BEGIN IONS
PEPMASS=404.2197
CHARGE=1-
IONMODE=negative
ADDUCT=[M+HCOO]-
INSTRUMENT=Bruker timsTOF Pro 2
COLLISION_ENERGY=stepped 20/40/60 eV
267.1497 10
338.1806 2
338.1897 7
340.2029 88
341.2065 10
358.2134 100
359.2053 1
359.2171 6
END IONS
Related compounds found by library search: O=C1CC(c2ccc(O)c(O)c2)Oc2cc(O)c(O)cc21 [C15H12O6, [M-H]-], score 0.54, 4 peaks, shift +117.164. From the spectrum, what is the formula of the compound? C20H29N3O3. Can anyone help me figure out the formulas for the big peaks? 358.2134 C20H28N3O3-, 340.2029 C20H26N3O2-, 267.1497 C17H19N2O-. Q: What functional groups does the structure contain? amide; alcohol; tertiary amine; benzene ring; piperidine. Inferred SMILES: CN(C)C(=O)CN1CCC(NC(=O)C2(O)CCc3ccccc3C2)CC1. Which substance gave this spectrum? N-{1-[(dimethylcarbamoyl)methyl]piperidin-4-yl}-2-hydroxy-1,2,3,4-tetrahydronaphthalene-2-carboxamide.
